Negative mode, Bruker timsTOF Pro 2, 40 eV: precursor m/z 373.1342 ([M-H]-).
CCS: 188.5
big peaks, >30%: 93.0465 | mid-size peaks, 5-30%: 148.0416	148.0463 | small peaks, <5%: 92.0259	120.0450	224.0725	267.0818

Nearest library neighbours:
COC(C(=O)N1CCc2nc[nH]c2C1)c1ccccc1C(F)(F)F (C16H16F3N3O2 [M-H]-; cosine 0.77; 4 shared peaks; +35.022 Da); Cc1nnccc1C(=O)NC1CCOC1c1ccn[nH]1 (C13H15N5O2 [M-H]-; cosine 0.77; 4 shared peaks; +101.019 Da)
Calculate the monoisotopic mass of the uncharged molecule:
374.1413
Possible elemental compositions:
C18H22N4O3S (+0.6 ppm), C14H25ClF2N2O5 (-1.4 ppm), C13H25F3N4OS2 (-1.9 ppm), C16H19FN8S (-6.1 ppm), C22H24ClFO2 (-9.1 ppm); 102 CHNOPSFCl formulas within 10 ppm
Formula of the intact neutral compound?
C18H22N4O3S
Can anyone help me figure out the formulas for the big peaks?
267.0818 C12H15N2O3S-; 93.0465 C5H5N2-
Write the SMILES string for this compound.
O=C(NCCc1cnccn1)c1cccc(S(=O)(=O)N2CCCCC2)c1
